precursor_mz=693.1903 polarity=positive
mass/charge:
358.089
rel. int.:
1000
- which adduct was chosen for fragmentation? [2M+Na]+
- Exact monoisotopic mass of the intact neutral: 335.0994
- Formula: C15H12F3N5O
- Instrument: Bruker timsTOF Pro 2
- Energy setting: 20/40 eV combined
